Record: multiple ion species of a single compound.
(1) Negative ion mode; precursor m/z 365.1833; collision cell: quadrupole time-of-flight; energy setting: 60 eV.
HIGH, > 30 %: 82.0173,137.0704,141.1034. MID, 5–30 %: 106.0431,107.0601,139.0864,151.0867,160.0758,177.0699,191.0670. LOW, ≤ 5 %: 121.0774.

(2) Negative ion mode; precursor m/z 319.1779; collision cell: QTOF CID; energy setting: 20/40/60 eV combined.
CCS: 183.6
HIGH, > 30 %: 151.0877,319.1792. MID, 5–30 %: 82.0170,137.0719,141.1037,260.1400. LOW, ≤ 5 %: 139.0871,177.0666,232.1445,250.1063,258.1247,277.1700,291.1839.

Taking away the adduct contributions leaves 320.1851 from 365.1833 as [M+HCOO]-; 320.1852 from 319.1779 as [M-H]-.
{"formula": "C16H24N4O3", "fragments": "from the [M-H]- precursor, 260.1400 C14H18N3O2-, 177.0666 C9H9N2O2-, 151.0877 C8H11N2O-, 141.1037 C7H13N2O-, 137.0719 C7H9N2O-", "smiles": "c1(C(C)C)cc(=O)n(CC(=O)N2CCCC(NC(C)=O)C2)cn1"}
